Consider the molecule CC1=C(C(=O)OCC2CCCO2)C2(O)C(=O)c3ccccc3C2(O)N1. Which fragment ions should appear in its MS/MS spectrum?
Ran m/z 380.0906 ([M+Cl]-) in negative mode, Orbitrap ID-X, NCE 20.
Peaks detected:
344.114 809 C18H18NO6-
242.045 999 C13H8NO4-
174.055 930
